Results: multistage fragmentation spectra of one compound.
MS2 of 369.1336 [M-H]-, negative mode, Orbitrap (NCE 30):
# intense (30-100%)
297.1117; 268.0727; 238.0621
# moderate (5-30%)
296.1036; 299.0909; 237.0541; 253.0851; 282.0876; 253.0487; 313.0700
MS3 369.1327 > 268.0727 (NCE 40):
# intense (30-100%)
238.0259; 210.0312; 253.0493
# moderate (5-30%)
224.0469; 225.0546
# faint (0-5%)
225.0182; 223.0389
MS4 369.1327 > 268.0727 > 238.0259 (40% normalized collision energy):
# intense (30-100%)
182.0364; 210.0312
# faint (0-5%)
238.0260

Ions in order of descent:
C21H21O6- -(C5H9O2)-> C16H12O4- -(C2H6)-> C14H6O4-
FORMULA: C21H22O6
SMILES: CCOc1cc2c(C(=O)O)cc3ccc(OC)c(OCC)c3c2cc1OC
